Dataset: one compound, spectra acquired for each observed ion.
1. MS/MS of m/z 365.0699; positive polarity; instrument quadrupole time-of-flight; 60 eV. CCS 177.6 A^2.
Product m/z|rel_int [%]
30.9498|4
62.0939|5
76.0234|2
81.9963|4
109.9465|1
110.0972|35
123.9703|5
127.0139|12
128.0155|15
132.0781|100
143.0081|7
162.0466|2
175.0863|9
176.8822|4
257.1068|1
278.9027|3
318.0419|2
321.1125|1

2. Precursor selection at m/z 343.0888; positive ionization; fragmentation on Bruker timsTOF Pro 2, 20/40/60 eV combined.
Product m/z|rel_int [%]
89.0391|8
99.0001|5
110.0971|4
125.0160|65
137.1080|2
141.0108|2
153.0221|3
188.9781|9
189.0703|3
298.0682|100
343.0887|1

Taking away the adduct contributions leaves 342.0807 from 365.0699 as [M+Na]+; 342.0815 from 343.0888 as [M+H]+.
- Molecular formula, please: C15H19ClN2O3S
- Fragment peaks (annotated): from the [M+Na]+ precursor, 132.0781 C7H11NNa+, 123.9703 C2HN2NaOS+, 110.0972 C7H12N+
- Proposed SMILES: Cc1cccc(Cl)c1S(=O)(=O)N1CC2CCCC2C1C(N)=O
